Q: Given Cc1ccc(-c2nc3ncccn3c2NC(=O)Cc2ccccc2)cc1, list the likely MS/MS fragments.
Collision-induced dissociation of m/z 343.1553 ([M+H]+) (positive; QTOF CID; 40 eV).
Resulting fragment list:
80.037 8
91.054 100
106.040 5
120.081 5
130.066 11
145.076 5
152.119 7
198.103 80
224.106 42
225.114 49
251.093 15
343.156 17
